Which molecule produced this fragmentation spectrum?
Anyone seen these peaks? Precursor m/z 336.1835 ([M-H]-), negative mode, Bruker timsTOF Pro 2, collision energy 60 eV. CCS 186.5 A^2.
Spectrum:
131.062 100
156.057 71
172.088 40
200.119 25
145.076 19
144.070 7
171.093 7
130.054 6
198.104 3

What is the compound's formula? C19H23N5O. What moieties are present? amide, benzene ring, pyrrolidine, imidazole, pyrazole. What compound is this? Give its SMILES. Cc1ccc2[nH]c(C3CCCN3C(=O)Cc3c(C)n[nH]c3C)nc2c1. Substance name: 2-(3,5-dimethyl-1H-pyrazol-4-yl)-1-[2-(5-methyl-1H-1,3-benzodiazol-2-yl)pyrrolidin-1-yl]ethan-1-one.
